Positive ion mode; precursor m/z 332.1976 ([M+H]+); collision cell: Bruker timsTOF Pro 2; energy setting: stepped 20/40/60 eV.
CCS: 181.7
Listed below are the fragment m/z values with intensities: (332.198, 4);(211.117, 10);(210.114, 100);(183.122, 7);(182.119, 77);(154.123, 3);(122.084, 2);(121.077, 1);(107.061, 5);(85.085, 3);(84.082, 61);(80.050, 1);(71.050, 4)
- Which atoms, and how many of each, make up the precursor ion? C18H26N3O3+
- Are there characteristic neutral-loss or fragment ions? 84.082 = tetrahydropyridinium (piperidine type)
- Give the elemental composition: C18H25N3O3
- Predicted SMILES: CN(Cc1ccncc1)C(=O)C1CCCCN1C(=O)C1CCCO1
- Name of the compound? N-methyl-1-(oxolane-2-carbonyl)-N-[(pyridin-4-yl)methyl]piperidine-2-carboxamide
